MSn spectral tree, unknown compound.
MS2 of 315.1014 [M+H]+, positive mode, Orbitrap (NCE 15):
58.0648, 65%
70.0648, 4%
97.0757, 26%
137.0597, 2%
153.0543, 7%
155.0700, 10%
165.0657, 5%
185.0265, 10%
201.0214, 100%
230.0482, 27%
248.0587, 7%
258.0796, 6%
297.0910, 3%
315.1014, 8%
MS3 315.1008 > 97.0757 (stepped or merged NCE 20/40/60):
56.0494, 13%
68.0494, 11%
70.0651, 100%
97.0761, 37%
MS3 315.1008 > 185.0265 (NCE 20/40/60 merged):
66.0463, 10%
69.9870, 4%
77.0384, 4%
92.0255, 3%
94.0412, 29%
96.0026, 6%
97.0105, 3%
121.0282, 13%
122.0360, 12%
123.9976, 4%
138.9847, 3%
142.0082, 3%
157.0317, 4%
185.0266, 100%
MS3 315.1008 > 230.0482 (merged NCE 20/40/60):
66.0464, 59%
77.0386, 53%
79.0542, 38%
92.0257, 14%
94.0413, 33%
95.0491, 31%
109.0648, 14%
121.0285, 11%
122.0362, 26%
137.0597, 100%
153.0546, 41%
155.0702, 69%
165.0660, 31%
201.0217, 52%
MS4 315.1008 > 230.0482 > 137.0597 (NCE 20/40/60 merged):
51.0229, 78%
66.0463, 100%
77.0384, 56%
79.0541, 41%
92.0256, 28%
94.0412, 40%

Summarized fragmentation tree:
C13H19N2O5S+ -(C8H10O5S)-> C5H9N2+
C13H19N2O5S+ -(C5H10N2O2)-> C8H9O3S+
C13H19N2O5S+ -(C4H7NO)-> C9H12NO4S+ -(CH3NO2S)-> C8H9O2+
FORMULA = C13H18N2O5S
SMILES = COc1ccc(S(=O)(=O)NCC(=O)NC2CC2)cc1OC
